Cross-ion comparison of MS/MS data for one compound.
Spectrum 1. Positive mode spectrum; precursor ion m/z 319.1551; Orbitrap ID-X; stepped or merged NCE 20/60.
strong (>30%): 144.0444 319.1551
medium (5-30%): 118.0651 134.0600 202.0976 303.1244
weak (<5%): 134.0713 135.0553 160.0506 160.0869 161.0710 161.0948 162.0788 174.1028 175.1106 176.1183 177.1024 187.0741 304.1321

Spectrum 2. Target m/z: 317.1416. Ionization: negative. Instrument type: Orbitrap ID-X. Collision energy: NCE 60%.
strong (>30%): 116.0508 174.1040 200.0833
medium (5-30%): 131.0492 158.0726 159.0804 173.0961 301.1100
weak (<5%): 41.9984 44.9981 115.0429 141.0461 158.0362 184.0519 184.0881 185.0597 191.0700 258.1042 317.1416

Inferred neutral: 318.1478 from 319.1551 as [M+H]+; 318.1489 from 317.1416 as [M-H]-
formula: C19H18N4O
fragments: from the [M-H]- precursor, 301.1100 C18H13N4O-; 200.0833 C11H10N3O-; 174.1040 C10H12N3-; 158.0726 C9H8N3-; 116.0508 C8H6N-
name: EiM08-38465
smiles: CC(C)c1nc2ccc(NC(=O)c3cccc4[nH]ccc34)cc2[nH]1
